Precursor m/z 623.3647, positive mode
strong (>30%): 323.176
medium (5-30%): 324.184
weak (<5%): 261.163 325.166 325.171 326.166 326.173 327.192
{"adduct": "[2M+Na]+", "formula": "C15H28N2O2S", "smiles": "O=C(NCC1CCCS1)NCC1(CCOC)CCCC1", "name": "3-{[1-(2-methoxyethyl)cyclopentyl]methyl}-1-[(thiolan-2-yl)methyl]urea", "instrument": "Bruker timsTOF Pro 2", "collision_energy": "60 eV", "ccs": "252.2"}
